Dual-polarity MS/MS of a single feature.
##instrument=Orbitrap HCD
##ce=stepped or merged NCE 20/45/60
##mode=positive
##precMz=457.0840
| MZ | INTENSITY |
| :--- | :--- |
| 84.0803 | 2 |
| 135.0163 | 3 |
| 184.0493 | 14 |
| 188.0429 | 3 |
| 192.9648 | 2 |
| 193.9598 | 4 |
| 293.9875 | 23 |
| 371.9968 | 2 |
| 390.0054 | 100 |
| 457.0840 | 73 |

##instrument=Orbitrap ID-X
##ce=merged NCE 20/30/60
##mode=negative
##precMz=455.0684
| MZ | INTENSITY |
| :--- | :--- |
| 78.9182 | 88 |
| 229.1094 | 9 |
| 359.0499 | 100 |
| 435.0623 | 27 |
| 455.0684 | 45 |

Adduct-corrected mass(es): 456.0767 from 457.0840 as [M+H]+; 456.0757 from 455.0684 as [M-H]-.
Question: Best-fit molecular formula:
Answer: C19H20BrF3N4O
Question: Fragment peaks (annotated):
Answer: from the [M+H]+ precursor, 390.0054 C17H11BrF2N3O+; 193.9598 C8H5BrN+
Question: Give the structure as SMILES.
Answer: O=C(c1cc2n(n1)C(C(F)(F)F)CC(c1ccc(Br)cc1)N2)N1CCCCC1
